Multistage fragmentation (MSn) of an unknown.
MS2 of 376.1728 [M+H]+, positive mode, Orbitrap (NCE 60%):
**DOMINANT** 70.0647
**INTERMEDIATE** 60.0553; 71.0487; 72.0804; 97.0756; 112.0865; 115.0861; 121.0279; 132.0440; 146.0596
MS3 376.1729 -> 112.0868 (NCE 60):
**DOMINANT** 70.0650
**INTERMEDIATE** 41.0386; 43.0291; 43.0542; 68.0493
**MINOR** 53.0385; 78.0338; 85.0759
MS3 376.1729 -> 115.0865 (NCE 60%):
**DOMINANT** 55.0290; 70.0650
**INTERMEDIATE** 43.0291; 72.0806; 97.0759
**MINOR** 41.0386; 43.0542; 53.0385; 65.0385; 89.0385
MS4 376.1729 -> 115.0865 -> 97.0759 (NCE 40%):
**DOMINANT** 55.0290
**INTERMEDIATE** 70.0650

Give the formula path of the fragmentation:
C16H22N7O4+ -(C11H12N4O4)-> C5H10N3+
C16H22N7O4+ -(C11H11N5O3)-> C5H11N2O+ -(H2O)-> C5H9N2+
- From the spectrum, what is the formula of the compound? C16H21N7O4
- Putative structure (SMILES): NC(N)=NCCCC(NC(=O)CCn1nnc2ccccc2c1=O)C(=O)O
